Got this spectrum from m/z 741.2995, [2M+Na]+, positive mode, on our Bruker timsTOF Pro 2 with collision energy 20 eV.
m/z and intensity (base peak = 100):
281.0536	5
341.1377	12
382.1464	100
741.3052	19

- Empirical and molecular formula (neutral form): C20H25NO3S
- Canonical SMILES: CCS(=O)(=O)c1ccc(N2CCC(c3ccccc3)C(CO)C2)cc1
